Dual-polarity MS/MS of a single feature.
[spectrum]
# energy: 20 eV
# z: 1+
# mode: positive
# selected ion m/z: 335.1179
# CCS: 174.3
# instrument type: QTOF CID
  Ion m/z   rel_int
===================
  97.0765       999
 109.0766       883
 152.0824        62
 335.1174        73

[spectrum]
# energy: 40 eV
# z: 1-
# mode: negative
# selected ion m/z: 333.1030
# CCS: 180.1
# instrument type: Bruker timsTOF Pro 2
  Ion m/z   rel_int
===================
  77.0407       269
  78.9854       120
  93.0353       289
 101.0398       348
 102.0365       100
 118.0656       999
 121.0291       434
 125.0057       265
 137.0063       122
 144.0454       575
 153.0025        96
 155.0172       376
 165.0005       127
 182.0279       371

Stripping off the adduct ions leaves 334.1106 from 335.1179 as [M+H]+; 334.1103 from 333.1030 as [M-H]-.
Question: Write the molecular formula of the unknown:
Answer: C15H18N4O3S
Question: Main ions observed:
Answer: from the [M+H]+ precursor, 152.0824 C7H10N3O+; 109.0766 C6H9N2+; 97.0765 C5H9N2+
Question: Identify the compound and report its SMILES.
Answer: Cc1c(CNC(=O)NC2CS(=O)(=O)c3ccccc32)cnn1C
Question: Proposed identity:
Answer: 3-[(1,5-dimethyl-1H-pyrazol-4-yl)methyl]-1-(1,1-dioxo-2,3-dihydro-1lambda6-benzothiophen-3-yl)urea
